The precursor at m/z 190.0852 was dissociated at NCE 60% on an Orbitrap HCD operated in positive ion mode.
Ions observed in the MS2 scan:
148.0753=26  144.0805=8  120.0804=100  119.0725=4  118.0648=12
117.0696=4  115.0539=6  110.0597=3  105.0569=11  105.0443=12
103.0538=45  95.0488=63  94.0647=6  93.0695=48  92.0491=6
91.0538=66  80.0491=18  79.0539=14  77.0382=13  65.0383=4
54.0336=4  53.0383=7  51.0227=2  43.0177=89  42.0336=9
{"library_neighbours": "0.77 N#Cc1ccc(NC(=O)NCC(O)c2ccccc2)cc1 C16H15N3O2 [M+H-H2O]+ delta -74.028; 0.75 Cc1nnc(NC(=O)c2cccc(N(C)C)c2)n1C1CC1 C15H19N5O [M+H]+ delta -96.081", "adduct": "[M+H-H2O]+", "formula": "C11H13NO3", "fragments": "120.0804 C8H10N+; 103.0538 C8H7+; 93.0695 C7H9+; 91.0538 C7H7+; 43.0177 C2H3O+", "name": "2-acetamido-3,5-dimethylbenzoic acid", "smiles": "CC(=O)Nc1c(C)cc(C)cc1C(=O)O"}
